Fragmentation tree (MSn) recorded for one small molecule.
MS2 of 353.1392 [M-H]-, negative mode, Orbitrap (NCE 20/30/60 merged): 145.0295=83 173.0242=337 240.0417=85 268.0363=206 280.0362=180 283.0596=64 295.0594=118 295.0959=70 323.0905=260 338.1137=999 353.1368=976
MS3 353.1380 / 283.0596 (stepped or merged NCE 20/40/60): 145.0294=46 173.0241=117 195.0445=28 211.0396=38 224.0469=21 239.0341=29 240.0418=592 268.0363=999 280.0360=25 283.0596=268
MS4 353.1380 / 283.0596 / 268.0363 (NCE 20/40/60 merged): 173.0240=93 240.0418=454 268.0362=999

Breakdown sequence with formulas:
C21H21O5-, minus C5H10 gives C16H11O5-, minus CH3 gives C15H8O5-
Formula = C21H22O5
Class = Phenylpropanoids and polyketides / 2-arylbenzofuran flavonoids
Smiles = COc1cc2oc(-c3ccc(O)cc3O)cc2c(OC)c1CC=C(C)C
Name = Gancaonin I
